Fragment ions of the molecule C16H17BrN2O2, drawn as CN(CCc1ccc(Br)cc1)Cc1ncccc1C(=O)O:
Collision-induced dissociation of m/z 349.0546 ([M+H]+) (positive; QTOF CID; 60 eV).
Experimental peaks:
(77.0394;0.063) <C6H5+>
(78.0472;0.145) <C6H6+>
(80.0503;0.046) <C5H6N+>
(92.0502;0.020) <C6H6N+>
(93.0582;0.023) <C6H7N+>
(94.0659;0.029) <C6H8N+>
(103.0550;0.205) <C8H7+>
(104.0626;1.000) <C8H8+>
(108.0451;0.043) <C6H6NO+>
(136.0395;0.029) <C7H6NO2+>
(182.9812;0.177) <C8H8Br+>
CCS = 166.5
